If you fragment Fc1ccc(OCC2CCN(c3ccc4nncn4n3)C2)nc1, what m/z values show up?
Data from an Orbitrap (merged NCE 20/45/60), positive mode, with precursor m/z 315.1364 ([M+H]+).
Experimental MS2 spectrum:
55.054=0.048 C4H7+|68.049=0.026 C4H6N+|82.065=0.083 C5H8N+|121.051=0.120 C5H5N4+|148.062=0.267 C6H6N5+|174.077=0.060 C8H8N5+|202.109=0.212 C10H12N5+|315.136=1.000 C15H16FN6O+
